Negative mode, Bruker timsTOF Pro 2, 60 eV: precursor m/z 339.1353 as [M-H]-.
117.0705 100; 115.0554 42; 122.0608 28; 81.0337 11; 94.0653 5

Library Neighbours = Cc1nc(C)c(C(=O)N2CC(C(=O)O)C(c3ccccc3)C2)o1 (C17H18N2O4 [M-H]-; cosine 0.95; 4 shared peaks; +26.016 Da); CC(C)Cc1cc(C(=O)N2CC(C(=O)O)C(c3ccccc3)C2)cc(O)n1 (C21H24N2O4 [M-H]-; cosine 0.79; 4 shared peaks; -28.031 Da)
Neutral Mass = 340.1423
Formula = C19H20N2O4
Precursor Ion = C19H19N2O4-
Fragments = 122.0608 C7H8NO-; 117.0705 C9H9-; 115.0554 C9H7-; 94.0653 C6H8N-; 81.0337 C5H5O-
Rdbe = 11
Smiles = Cc1nc(C2CC2)oc1C(=O)N1CC(C(=O)O)C(c2ccccc2)C1
